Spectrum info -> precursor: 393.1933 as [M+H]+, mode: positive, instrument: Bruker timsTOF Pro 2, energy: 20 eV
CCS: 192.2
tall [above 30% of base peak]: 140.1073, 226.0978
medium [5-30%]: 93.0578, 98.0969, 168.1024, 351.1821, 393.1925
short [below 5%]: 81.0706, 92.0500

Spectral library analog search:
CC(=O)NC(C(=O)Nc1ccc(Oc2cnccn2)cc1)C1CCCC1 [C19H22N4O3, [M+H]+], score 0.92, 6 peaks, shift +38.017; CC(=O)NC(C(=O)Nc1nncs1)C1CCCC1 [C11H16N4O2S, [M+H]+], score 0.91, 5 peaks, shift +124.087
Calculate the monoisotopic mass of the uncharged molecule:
392.1848
Suggest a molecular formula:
C22H24N4O3
Determine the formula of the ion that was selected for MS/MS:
C22H25N4O3+
Key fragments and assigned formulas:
351.1821 C20H23N4O2+, 226.0978 C13H12N3O+, 140.1073 C8H14NO+, 98.0969 C6H12N+, 93.0578 C6H7N+
Which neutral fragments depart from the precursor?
C2H2O (ketene) to 351.1821
Deduced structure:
CC(=O)NC(c1nc(-c2ccc(OCc3cccnc3)cc2)no1)C1CCCC1
